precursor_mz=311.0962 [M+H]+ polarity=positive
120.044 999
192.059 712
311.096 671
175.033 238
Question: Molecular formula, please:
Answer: C16H14N4OS
Question: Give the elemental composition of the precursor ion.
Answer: C16H15N4OS+
Question: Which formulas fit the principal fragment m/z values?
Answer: 192.059 C9H10N3S+, 175.033 C9H7N2S+, 120.044 C7H6NO+
Question: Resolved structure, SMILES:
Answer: O=C(Cc1cccnc1)NCc1nccnc1-c1ccsc1
Question: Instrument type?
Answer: Orbitrap ID-X
Question: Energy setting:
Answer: 20% (normalized)
